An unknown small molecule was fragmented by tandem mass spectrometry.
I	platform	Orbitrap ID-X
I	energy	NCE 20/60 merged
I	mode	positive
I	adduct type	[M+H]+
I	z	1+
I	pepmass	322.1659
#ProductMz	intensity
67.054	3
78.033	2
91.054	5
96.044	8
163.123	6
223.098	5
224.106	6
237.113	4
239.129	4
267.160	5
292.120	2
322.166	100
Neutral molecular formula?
C18H19N5O
Tentative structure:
CC(C)c1cc(C(=O)NC2CC2)nc2cc(-c3ccccn3)nn12
Best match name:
N-CYCLOPROPYL-7-(PROPAN-2-YL)-2-(PYRIDIN-2-YL)PYRAZOLO[1,5-A]PYRIMIDINE-5-CARBOXAMIDE
